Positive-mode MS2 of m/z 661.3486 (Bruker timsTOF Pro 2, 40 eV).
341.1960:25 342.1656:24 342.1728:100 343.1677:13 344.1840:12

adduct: [2M+Na]+
neutral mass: 319.1784
formula: C18H25NO4
fragments: 342.1656 C18H25NNaO4+
